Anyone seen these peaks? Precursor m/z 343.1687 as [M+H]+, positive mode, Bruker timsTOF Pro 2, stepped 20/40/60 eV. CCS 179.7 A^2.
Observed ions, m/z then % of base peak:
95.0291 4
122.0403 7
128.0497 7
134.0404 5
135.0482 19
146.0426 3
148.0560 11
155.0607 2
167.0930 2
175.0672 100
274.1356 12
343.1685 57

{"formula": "C17H19FN6O", "smiles": "[nH]1ncnc1C1CC(OC)CN1Cc1ccn(-c2ccccc2F)n1"}
